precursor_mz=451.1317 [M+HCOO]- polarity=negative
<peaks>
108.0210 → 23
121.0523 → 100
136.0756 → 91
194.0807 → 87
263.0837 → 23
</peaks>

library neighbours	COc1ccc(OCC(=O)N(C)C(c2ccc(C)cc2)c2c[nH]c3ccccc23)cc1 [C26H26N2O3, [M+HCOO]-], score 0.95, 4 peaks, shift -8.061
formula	C23H22N2O3S
fragments	194.0807 C10H12NO3-; 136.0756 C8H10NO-; 108.0210 C6H4O2-
groups	amide; methoxy; benzene ring; indole; thiophene
smiles	COc1ccc(OCC(=O)N(C)C(c2cccs2)c2c[nH]c3ccccc23)cc1
instrument	Orbitrap ID-X
collision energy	NCE 20/30/60 merged
